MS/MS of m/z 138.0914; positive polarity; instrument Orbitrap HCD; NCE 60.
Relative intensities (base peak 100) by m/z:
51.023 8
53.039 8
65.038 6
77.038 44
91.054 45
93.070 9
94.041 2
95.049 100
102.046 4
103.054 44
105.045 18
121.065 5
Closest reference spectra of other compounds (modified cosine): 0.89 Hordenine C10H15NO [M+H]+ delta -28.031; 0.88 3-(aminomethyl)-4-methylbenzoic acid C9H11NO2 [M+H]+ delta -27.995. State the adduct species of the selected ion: [M+H]+. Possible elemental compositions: C8H11NO (+0.4 ppm). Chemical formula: C8H11NO. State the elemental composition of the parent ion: C8H12NO+. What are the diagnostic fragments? 91.054 = benzyl/tropylium, 77.038 = phenyl. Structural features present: phenol; primary amine; benzene ring. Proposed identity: m-Tyramine. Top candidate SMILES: NCCc1cccc(O)c1.
